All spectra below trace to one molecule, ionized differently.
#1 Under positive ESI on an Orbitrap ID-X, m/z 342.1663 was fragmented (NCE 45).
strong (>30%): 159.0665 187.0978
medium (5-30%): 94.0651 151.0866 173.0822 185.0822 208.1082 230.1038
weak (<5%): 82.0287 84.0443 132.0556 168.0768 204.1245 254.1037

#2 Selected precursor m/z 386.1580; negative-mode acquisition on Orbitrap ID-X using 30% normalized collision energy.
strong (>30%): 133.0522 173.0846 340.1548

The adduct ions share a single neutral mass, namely 341.1590 from 342.1663 as [M+H]+; 341.1598 from 386.1580 as [M+HCOO]-.
{"formula": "C16H19N7O2", "fragments": "from the [M+H]+ precursor, 208.1082 C10H14N3O2+; 187.0978 C10H11N4+; 185.0822 C10H9N4+; 173.0822 C9H9N4+; 159.0665 C8H7N4+", "smiles": "Cn1c(N2CCC(Nc3ncnn4cccc34)C2)cc(=O)n(C)c1=O"}
